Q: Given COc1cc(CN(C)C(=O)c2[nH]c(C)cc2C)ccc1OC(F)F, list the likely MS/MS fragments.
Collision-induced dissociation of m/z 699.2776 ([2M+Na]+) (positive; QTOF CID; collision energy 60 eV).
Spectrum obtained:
1) 173.070 274
2) 186.056 872
3) 220.075 999
